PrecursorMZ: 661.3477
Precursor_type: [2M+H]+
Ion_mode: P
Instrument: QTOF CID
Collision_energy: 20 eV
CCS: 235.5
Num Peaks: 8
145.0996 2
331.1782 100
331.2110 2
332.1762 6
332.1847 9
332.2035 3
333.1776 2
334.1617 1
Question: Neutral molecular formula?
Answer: C17H22N4O3
Question: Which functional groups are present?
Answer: amide; lactam; tertiary amine; benzene ring; pyrrolidine
Question: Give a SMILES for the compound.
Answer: NC(=O)C1CCCN1Cc1cccc(NC(=O)C2CCC(=O)N2)c1
